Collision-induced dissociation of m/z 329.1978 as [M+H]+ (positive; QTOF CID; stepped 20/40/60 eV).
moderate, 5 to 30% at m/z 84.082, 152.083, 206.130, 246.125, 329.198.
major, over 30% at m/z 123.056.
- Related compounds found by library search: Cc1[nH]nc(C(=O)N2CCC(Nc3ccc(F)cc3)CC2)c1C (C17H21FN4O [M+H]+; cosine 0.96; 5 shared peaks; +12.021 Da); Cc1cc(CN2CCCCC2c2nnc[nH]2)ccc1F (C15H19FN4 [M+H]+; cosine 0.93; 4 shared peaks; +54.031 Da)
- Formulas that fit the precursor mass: C12H30Cl2N6 (-1.1 ppm), C18H24N4O2 (+1.8 ppm), C18H32OS2 (+3.2 ppm), C15H28N4O2S (-8.5 ppm); 29 CHNOPSFCl formulas within 10 ppm
- Write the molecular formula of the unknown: C18H24N4O2
- Hallmark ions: 84.082 = tetrahydropyridinium (piperidine type)
- Canonical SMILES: COc1cccc(NC2CCN(C(=O)c3n[nH]c(C)c3C)CC2)c1
